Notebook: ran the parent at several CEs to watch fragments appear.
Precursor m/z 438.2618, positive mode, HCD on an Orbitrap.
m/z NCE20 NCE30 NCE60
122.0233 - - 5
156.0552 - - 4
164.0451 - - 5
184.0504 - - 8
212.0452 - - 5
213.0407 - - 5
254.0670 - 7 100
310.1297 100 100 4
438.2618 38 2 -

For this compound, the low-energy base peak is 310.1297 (C16H16N5O2+) and the high-energy base peak is 254.0670 (C12H8N5O2+).
ADDUCT	[M+H]+
FRAGMENTS	310.1297 C16H16N5O2+, 254.0670 C12H8N5O2+
FORMULA	C23H31N7O2
CLASS	Pyridines and derivatives / Pyrazolylpyridines
SMILES	CCCN1CCN(C(=O)c2cnn(-c3cc(-c4nc(C(C)(C)C)no4)ccn3)c2C)CC1
